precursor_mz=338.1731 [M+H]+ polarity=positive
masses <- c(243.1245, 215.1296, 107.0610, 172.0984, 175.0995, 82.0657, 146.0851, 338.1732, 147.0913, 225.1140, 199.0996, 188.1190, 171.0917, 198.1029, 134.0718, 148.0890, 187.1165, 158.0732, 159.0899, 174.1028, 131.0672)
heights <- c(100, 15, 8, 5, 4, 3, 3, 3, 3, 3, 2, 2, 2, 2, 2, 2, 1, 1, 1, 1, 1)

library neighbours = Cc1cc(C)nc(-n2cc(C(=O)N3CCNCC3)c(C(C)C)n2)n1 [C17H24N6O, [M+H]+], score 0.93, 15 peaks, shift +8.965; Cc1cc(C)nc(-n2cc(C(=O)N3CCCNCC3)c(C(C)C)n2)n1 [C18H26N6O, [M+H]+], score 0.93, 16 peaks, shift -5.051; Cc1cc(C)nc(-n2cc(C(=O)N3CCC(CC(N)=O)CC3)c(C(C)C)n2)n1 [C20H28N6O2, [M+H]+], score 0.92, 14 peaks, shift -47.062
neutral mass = 337.1651
candidate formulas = C16H23F4NO2 (-2.0 ppm), C17H19N7O (+2.1 ppm), C9H20F5N7O (+2.6 ppm), C13H25ClFN5O2 (-6.7 ppm), C14H23N7OS (-7.9 ppm); 38 CHNOPSFCl formulas within 10 ppm
formula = C17H19N7O
smiles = Cc1cc(C)nc(-n2cc(C(=O)Nc3ccnnc3)c(C(C)C)n2)n1
instrument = Bruker timsTOF Pro 2
collision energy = 20/40/60 eV combined
ccs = 194.2
